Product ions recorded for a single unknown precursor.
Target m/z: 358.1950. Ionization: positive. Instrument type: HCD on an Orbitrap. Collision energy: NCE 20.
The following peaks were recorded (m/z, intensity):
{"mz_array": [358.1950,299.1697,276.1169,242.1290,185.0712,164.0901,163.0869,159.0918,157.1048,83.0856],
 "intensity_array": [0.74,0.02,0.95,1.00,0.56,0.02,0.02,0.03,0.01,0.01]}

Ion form [M+H]+; neutral M computed as 358.1950 - 1.0073 = 357.1877.
Considering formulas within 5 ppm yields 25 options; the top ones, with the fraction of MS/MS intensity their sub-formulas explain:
C12H29ClFN7S -0.1 ppm, 98%
C20H27N3OS +0.7 ppm, 99%
C10H25F2N9OS +1.8 ppm, 77%
Tie-break: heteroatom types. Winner C20H27N3OS (+0.7 ppm, RDBE 9); runner-up C12H29ClFN7S needs more element kinds.
Reading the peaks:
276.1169 C14H18N3OS+, loss of C6H10
242.1290 C14H16N3O+, loss of C6H12S
185.0712 C11H9N2O+, loss of C9H19NS
159.0918 C10H11N2+, loss of C10H17NOS
Each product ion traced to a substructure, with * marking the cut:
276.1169 *SCCCNC(=O)c1cc(C)nn1-c1ccccc1
242.1290 *CCCNC(=O)c1cc(C)nn1-c1ccccc1
185.0712 *C(=O)c1cc(C)nn1-c1ccccc1
159.0918 *c1cc(C)nn1-c1ccccc1
The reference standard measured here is N-[3-(CYCLOHEXYLSULFANYL)PROPYL]-3-METHYL-1-PHENYL-1H-PYRAZOLE-5-CARBOXAMIDE, C20H27N3OS, Cc1cc(C(=O)NCCCSC2CCCCC2)n(-c2ccccc2)n1.
